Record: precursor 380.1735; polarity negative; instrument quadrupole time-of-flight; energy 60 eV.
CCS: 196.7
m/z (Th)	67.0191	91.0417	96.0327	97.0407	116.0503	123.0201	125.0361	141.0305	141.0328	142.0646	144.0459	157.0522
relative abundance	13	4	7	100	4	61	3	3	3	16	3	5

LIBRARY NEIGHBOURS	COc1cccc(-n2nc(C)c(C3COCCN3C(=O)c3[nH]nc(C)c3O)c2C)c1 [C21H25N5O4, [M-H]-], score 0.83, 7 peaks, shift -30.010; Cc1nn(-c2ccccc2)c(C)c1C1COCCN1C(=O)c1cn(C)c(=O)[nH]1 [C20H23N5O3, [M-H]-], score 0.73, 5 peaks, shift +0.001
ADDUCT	[M-H]-
NEUTRAL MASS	381.1801
CANDIDATE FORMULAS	C20H23N5O3 (+1.8 ppm), C12H27F4N5O2S (-3.6 ppm), C15H24ClN9O (+4.0 ppm); 59 CHNOPSFCl formulas within 10 ppm
FORMULA	C20H23N5O3
FRAGMENTS	142.0646 C10H8N-, 125.0361 C5H5N2O2-, 123.0201 C5H3N2O2-, 97.0407 C4H5N2O-, 67.0191 C4H3O-
SMILES	Cc1n[nH]c(C(=O)N2CCOCC2c2c(C)nn(-c3ccccc3)c2C)c1O
NAME	5-[3-(3,5-dimethyl-1-phenyl-1H-pyrazol-4-yl)morpholine-4-carbonyl]-3-methyl-1H-pyrazol-4-ol
